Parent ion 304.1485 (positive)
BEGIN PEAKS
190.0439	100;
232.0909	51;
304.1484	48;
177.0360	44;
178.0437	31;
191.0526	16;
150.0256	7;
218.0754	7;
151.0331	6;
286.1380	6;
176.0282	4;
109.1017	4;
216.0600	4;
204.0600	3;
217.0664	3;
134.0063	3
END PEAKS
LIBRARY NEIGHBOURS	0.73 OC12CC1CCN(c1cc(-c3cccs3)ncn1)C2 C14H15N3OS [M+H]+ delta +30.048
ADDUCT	[M+H]+
FORMULA	C16H21N3OS
FRAGMENTS	286.1380 C16H20N3S+, 232.0909 C12H14N3S+, 218.0754 C11H12N3S+, 216.0600 C11H10N3S+, 190.0439 C9H8N3S+, 178.0437 C8H8N3S+, 176.0282 C8H6N3S+, 109.1017 C8H13+
GROUPS	alcohol, pyrrolidine, thiophene, pyrimidine
SMILES	CC1(C)CN(c2cc(-c3cccs3)ncn2)C(C)(C)C1O
INSTRUMENT	Bruker timsTOF Pro 2
COLLISION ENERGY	40 eV
CCS	174.8
